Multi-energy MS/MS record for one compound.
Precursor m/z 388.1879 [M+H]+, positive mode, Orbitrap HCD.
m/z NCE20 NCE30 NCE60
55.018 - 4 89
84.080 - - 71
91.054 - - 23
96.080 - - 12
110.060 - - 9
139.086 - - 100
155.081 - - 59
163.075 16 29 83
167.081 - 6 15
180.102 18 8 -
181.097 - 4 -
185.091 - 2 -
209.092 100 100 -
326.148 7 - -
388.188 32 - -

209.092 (C10H13N2O3+) is most intense at low collision energy but is overtaken by 139.086 (C7H11N2O+) at high collision energy.
{"fragments": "209.092 C10H13N2O3+; 180.102 C10H14NO2+; 167.081 C8H11N2O2+; 163.075 C10H11O2+; 155.081 C7H11N2O2+; 139.086 C7H11N2O+; 96.080 C6H10N+; 91.054 C7H7+", "formula": "C20H25N3O5", "smiles": "C1COc2cc(CCNC(=O)CCN3C(=O)NC4(CCCC4)C3=O)ccc2O1"}
